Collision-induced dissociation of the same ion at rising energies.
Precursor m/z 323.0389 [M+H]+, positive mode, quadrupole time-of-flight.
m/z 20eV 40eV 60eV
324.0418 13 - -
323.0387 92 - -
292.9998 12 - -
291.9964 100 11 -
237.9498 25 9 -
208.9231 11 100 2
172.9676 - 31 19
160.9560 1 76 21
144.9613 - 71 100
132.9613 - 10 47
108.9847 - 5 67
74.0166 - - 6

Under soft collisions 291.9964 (C11H12Cl2NO2S+) leads; under hard collisions 144.9613 (C6H3Cl2+) leads.
Annotate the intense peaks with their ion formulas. 291.9964 C11H12Cl2NO2S+; 237.9498 C7H6Cl2NO2S+; 208.9231 C6H3Cl2O2S+; 144.9613 C6H3Cl2+; 108.9847 C6H2Cl+. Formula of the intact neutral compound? C12H16Cl2N2O2S. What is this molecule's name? 1-(2,6-dichlorobenzenesulfonyl)-N-methylpiperidin-3-amine. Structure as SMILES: CNC1CCCN(S(=O)(=O)c2c(Cl)cccc2Cl)C1.
